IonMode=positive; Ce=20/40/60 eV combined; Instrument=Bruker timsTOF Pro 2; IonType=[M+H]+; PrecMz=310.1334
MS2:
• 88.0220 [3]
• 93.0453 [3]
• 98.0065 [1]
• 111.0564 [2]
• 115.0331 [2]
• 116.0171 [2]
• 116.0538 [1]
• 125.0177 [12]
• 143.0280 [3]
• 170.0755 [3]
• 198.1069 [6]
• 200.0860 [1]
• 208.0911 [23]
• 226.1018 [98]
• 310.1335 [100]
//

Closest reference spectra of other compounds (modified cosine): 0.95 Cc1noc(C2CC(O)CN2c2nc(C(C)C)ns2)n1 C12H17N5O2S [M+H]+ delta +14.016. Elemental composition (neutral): C13H19N5O2S. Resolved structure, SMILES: Cc1nnc(C2CC(O)CN2c2nc(C(C)(C)C)ns2)o1. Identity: (3R,5R)-1-(3-tert-butyl-1,2,4-thiadiazol-5-yl)-5-(5-methyl-1,3,4-oxadiazol-2-yl)pyrrolidin-3-ol.
